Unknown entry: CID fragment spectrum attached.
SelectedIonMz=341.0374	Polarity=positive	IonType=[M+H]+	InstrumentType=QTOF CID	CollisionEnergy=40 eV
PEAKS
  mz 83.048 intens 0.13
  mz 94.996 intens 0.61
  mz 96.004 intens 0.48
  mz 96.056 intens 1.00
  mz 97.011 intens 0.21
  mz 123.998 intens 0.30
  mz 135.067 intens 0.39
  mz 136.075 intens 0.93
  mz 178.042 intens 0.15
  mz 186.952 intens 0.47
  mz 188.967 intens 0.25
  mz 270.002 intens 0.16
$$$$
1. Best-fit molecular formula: C12H12N4O4S2
2. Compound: 4-{[1-(2-cyanoethyl)-1H-pyrazol-3-yl]sulfamoyl}-5-methylthiophene-2-carboxylic acid
3. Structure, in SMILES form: Cc1sc(C(=O)O)cc1S(=O)(=O)Nc1ccn(CCC#N)n1
